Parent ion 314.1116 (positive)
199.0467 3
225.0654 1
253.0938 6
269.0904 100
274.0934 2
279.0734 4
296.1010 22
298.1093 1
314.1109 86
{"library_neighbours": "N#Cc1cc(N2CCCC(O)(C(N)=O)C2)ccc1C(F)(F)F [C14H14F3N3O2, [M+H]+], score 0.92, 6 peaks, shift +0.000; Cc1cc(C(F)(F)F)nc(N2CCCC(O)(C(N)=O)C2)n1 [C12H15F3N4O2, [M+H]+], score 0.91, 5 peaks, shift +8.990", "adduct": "[M+H]+", "formula": "C14H14F3N3O2", "fragments": "296.1010 C14H13F3N3O+, 269.0904 C13H12F3N2O+, 253.0938 C13H12F3N2+", "neutral_losses": "H2O (water) to 296.1010; CH3NO (formamide (or NH3 + CO)) to 269.0904", "smiles": "N#Cc1ccc(C(F)(F)F)c(N2CCCC(O)(C(N)=O)C2)c1", "instrument": "Bruker timsTOF Pro 2", "collision_energy": "20 eV", "ccs": "164.5"}
